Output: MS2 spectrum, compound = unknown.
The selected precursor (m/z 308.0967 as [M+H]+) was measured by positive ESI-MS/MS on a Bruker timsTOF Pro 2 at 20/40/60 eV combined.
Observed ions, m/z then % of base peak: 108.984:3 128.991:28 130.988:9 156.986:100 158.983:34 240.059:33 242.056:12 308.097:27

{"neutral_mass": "307.0888", "precursor_ion": "C15H16ClFN3O+", "formula": "C15H15ClFN3O", "smiles": "O=C(c1ccc(F)cc1Cl)N1CCCC(n2ccnc2)C1", "name": "1-(2-chloro-4-fluorobenzoyl)-3-(1H-imidazol-1-yl)piperidine"}
